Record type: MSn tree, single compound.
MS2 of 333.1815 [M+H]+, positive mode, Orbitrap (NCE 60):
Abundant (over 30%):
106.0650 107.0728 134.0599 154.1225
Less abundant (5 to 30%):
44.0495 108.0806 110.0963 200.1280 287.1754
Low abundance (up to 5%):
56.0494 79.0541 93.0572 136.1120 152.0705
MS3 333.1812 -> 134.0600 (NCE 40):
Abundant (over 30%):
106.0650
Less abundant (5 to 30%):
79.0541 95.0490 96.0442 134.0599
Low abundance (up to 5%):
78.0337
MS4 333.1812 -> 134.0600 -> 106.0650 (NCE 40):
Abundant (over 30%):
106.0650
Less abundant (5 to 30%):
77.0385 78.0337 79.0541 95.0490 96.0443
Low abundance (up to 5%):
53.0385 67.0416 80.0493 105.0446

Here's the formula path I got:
C18H25N2O4+ -(C10H17NO3)-> C8H8NO+ -(CO)-> C7H8N+
{"formula": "C18H24N2O4", "smiles": "Cc1ccncc1CC(=O)N1CCC(C2CCC(C(=O)O)O2)CC1"}
